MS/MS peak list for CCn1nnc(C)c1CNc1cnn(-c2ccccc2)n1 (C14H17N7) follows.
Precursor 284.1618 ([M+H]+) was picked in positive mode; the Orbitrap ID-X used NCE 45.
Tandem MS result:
Ion m/z             relative abundance  label
84.0553             100                 C3H6N3+
125.0946            100                 C6H11N3+
112.0867            70                  C5H10N3+
124.0868            67                  C6H10N3+
96.0554             51                  C4H6N3+
173.0823            33                  C9H9N4+
68.0492             30
54.0336             28
69.0570             27
110.0711            16                  C5H8N3+
41.0384             16
161.0822            16                  C8H9N4+
